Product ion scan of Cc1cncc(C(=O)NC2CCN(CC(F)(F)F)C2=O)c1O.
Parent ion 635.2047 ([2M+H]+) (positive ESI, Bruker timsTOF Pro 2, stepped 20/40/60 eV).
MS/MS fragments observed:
136.0394 19 C7H6NO2+
318.1063 100 C13H15F3N3O3+
